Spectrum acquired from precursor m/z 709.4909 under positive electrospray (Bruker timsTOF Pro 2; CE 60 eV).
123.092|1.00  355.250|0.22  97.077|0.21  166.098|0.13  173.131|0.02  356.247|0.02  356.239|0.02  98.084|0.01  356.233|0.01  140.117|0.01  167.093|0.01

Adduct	[2M+H]+
Formula	C21H30N4O
Rdbe	9
Smiles	Cc1nn(C)cc1C(C)NC(=O)NCC1CC(C(C)C)c2ccccc21
